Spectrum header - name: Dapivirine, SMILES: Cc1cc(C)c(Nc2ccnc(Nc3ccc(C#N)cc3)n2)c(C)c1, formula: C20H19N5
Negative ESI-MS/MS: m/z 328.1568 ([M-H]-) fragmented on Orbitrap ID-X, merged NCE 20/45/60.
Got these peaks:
mz & relative abundance & annotation \\
142.0406 & 100 &  \\
328.1554 & 96 & C20H18N5- \\
117.0454 & 6 & C7H5N2- \\
115.0298 & 2 & C7H3N2- \\
